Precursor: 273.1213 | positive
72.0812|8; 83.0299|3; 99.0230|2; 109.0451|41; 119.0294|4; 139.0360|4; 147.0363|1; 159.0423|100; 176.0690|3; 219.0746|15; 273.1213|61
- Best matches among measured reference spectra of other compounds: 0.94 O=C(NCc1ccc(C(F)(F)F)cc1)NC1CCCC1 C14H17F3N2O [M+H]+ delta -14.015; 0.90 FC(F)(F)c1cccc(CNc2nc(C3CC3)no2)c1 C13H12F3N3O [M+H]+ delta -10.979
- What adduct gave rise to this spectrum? [M+H]+
- Uncharged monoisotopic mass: 272.1136
- Formulas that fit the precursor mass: C13H15F3N2O (+1.4 ppm), C11H20F3O2P (-4.7 ppm), C12H20ClF3O (-5.3 ppm); 25 CHNOPSFCl formulas within 10 ppm
- What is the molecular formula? C13H15F3N2O
- Annotated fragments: 219.0746 C9H10F3N2O+, 159.0423 C8H6F3+, 119.0294 C8H4F+, 109.0451 C7H6F+, 72.0812 C4H10N+
- Substructures: urea; benzene ring; trifluoromethyl
- Putative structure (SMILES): O=C(NCc1ccc(C(F)(F)F)cc1)NCC1CC1
- Instrument: Bruker timsTOF Pro 2
- Which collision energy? 20/40/60 eV combined
- Collision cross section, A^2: 160.5
